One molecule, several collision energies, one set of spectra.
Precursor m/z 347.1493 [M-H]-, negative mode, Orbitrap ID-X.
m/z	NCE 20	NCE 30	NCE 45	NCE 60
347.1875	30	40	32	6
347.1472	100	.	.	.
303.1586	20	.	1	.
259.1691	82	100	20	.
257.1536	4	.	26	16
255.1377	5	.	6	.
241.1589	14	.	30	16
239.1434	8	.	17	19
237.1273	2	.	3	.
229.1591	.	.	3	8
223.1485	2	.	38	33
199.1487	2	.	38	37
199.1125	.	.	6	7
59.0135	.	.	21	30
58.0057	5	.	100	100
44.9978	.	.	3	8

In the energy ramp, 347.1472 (C19H23O6-) starts as the base peak and 58.0057 (C2H2O2-) ends as it.
So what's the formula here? C19H24O6. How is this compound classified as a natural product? Terpenoids > Diterpenoids > Gibberellins. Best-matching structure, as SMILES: C=C1CC23CC1CCC2C12OC(=O)C(C)(C(O)CC1O)C2C3C(=O)O. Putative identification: Gibberellin A54. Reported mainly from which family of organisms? Nectriaceae.
